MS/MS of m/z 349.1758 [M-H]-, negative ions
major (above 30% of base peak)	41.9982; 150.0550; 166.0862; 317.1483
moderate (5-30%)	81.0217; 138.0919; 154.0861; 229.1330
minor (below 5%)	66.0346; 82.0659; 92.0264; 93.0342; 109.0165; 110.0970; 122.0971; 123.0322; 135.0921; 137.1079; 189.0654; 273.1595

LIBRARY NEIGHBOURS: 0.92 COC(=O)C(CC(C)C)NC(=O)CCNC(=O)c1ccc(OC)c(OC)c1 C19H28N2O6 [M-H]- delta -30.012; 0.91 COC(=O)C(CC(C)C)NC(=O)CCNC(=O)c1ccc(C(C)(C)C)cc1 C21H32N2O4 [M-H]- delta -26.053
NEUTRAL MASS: 350.1842
CANDIDATE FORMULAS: C13H27ClN6O3 (-0.7 ppm), C18H29ClF2O2 (+1.9 ppm), C18H26N2O5 (-3.1 ppm), C22H26N2S (+4.0 ppm), C18H32ClFOS (-4.5 ppm); 19 CHNOPSFCl formulas within 5 ppm
FORMULA: C18H26N2O5
SMILES: COC(=O)C(CC(C)C)NC(=O)CCNC(=O)c1ccc(OC)cc1
INSTRUMENT: Orbitrap ID-X, MSn scans merged into one pseudo-MS2
COLLISION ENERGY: NCE 15/20/40/60 merged
